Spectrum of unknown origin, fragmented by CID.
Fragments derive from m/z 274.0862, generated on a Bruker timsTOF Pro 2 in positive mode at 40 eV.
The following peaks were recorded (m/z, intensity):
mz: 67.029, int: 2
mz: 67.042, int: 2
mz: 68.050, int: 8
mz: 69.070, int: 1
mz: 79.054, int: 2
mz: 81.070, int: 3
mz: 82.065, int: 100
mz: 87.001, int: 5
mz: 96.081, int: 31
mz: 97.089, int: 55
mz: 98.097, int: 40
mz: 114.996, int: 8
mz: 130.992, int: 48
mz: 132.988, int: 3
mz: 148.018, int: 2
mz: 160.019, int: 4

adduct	[M+H]+
formula	C10H15N3O4S
groups	carboxylic acid; sulfonamide; pyrrolidine; imidazole
smiles	CCC1(C(=O)O)CCN(S(=O)(=O)c2cnc[nH]2)C1
